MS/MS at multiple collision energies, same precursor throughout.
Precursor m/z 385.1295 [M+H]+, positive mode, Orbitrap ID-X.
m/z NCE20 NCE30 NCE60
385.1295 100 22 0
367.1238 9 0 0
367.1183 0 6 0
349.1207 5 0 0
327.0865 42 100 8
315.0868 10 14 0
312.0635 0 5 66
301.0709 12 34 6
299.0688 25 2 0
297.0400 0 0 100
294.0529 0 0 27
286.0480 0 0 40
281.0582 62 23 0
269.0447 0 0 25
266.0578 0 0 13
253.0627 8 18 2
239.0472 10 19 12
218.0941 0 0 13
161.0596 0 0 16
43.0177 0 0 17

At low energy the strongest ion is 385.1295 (C21H21O7+), but at high energy 297.0400 (C16H9O6+) outgrows it.
1. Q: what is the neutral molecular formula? C21H20O7
2. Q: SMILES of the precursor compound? COc1c2c(c(O)c3c(=O)c4c(OC)cccc4oc13)C1CCCC(C)(O2)O1
